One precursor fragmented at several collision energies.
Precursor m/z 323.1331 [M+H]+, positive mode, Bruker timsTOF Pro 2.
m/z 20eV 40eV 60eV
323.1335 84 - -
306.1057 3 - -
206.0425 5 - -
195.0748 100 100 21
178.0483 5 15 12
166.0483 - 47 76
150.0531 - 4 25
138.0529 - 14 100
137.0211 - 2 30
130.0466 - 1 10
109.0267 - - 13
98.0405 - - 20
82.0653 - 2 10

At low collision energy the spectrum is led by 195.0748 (C7H10F3N2O+); at high energy, 138.0529 (C5H7F3N+) takes over.
{"formula": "C12H17F3N4O3", "smiles": "C(=O)(CN1CC(C(N)=O)C(C(F)(F)F)C1)N1CCNC(=O)C1"}
